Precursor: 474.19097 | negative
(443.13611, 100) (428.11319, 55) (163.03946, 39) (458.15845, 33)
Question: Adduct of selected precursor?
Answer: [M-H]-
Question: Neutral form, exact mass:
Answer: 475.1995
Question: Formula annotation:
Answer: C28H29NO6
Question: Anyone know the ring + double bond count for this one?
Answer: 15
Question: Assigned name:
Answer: STAT3-IN-1
Question: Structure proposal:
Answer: COc1cc(C=Cc2ccc(NC(=O)C=Cc3cc(OC)c(OC)c(OC)c3)cc2)cc(OC)c1
Question: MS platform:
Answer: Orbitrap ID-X
Question: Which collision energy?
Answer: NCE 45
